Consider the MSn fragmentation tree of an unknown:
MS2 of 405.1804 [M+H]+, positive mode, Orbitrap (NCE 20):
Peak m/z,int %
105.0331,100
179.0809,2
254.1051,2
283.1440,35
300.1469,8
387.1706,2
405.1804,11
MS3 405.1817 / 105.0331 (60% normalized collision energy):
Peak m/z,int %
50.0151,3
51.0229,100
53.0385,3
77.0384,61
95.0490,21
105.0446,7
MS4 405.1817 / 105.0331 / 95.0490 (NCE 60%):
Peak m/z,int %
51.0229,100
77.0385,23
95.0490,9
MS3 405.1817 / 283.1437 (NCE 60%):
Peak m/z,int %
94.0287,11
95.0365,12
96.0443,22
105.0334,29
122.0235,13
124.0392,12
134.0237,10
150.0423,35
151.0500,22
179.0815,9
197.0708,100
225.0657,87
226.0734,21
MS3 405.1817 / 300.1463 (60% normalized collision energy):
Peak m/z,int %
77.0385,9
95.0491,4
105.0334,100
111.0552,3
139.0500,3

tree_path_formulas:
C24H25N2O4+, minus C17H20N2O3 gives C7H5O+
C24H25N2O4+, minus C7H6O2 gives C17H19N2O2+
C24H25N2O4+, minus C7H5O gives C17H20N2O3+
Predicted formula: C24H24N2O4. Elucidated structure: CCOc1cc(NC(=O)c2ccccc2)c(OCC)cc1NC(=O)c1ccccc1.
